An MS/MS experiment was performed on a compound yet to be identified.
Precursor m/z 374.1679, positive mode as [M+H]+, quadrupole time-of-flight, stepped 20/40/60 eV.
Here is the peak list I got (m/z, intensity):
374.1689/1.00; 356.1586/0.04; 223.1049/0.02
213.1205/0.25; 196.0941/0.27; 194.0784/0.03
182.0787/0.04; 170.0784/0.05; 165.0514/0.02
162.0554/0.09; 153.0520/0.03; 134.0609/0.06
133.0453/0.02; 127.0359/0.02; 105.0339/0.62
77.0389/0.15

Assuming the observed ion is [M+H]+, M is 374.1679 - 1.0073 = 373.1606 Da.
Formula: C20H21F2N3O2, +1.2 ppm, RDBE 11 (one of 74 candidates at 10 ppm).
Interpreting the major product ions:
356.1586 C20H20F2N3O+, loss of water (H2O)
213.1205 C11H15F2N2+, loss of C9H7NO2
196.0941 C11H12F2N+, loss of C9H10N2O2
182.0787 C10H10F2N+, loss of C10H12N2O2
170.0784 C9H10F2N+, loss of C11H12N2O2
162.0554 C9H8NO2+, loss of C11H14F2N2
153.0520 C9H7F2+, loss of C11H15N3O2
105.0339 C7H5O+, loss of C13H17F2N3O; benzoyl
77.0389 C6H5+, loss of C14H17F2N3O2; phenyl
Candidate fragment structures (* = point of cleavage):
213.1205 *NC1CCN(C)C1c1ccc(F)c(F)c1
196.0941 *C1CCN(C)C1c1ccc(F)c(F)c1
170.0784 *CN(C)C(*)c1ccc(F)c(F)c1
162.0554 *C(=O)CNC(=O)c1ccccc1
Conclusion: N-[2-(3,4-difluorophenyl)-1-methylpyrrolidin-3-yl]-2-(phenylformamido)acetamide, C20H21F2N3O2, CN1CCC(NC(=O)CNC(=O)c2ccccc2)C1c1ccc(F)c(F)c1.
